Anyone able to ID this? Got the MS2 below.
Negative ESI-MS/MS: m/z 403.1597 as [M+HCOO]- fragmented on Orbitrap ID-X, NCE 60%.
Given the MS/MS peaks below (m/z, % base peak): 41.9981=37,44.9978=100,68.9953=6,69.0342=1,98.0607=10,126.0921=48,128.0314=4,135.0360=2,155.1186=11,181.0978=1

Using [M+HCOO]-, the arithmetic 403.1597 - 44.9982 gives 358.1615 Da for M.
35 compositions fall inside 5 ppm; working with C16H21F3N4O2 (-0.5 ppm; RDBE 7).
Interpretation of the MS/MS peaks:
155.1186 C8H15N2O-, loss of C9H7F3N2O3
128.0314 C6H4F2N-, loss of C11H18FN3O4
126.0921 C7H12NO-, loss of C10H10F3N3O3
98.0607 C5H8NO-, loss of C12H14F3N3O3
68.9953 CF3-, loss of C16H22N4O4
41.9981 CNO-, loss of C16H22F3N3O3; cyanate
Structure: c1cc(C(F)(F)F)c(CNC(=O)NCC2(C(=O)NCC)CCC2)cn1 (C16H21F3N4O2).
